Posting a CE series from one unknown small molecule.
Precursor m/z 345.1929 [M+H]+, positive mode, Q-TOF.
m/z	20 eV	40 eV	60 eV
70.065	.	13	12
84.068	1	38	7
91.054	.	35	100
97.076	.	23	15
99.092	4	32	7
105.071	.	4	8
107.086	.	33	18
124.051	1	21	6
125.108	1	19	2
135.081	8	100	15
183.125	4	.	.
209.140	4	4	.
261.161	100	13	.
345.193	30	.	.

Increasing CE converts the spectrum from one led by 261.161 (C15H21N2O2+) to one led by 91.054 (C7H7+).
Q: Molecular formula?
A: C18H24N4O3
Q: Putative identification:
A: 1-{4-[(5-methyl-1,2,4-oxadiazol-3-yl)methyl]piperazin-1-yl}-2-(4-methylphenoxy)propan-1-one
Q: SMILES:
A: c1cc(C)ccc1OC(C)C(=O)N1CCN(Cc2noc(C)n2)CC1
